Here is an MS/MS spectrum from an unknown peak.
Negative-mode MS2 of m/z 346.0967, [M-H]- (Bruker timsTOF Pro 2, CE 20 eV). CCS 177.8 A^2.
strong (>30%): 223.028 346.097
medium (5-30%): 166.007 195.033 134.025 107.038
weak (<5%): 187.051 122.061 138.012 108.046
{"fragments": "223.028 C10H8ClN2O2-, 195.033 C9H8ClN2O-, 166.007 C8H5ClNO-", "formula": "C17H18ClN3O3", "rdbe": "10", "groups": "amide; methoxy; aniline nitrogen; benzene ring; aryl chloride", "smiles": "CNC(=O)c1ccc(Cl)c(NCC(=O)Nc2ccccc2OC)c1"}
